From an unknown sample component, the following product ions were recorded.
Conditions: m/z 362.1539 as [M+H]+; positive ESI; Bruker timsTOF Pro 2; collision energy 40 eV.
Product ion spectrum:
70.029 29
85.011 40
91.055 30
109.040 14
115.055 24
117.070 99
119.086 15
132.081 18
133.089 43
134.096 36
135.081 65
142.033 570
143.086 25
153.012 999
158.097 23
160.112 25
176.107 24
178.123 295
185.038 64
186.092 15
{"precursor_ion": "C18H24N3O3S+", "formula": "C18H23N3O3S", "groups": "methoxy, urea, benzene ring, morpholine, thiazole", "smiles": "COCc1nc(CNC(=O)N2CCOC(C)(c3ccccc3)C2)cs1"}
